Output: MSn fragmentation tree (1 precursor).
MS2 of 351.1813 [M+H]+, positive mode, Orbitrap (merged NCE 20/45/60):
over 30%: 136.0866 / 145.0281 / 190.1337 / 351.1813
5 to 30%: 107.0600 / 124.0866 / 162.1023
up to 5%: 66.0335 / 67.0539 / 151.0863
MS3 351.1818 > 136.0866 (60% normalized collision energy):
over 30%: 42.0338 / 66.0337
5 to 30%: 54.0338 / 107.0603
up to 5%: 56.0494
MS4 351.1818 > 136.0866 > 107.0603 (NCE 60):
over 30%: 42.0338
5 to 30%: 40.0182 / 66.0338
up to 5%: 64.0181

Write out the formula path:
C20H23N4O2+ -(C13H13NO2)-> C7H10N3+ -(CH3N)-> C6H7N2+
Question: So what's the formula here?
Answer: C20H22N4O2
Question: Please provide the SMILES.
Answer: Cc1cc(N2CCC(NC(=O)c3cc4ccccc4o3)CC2)nc(C)n1
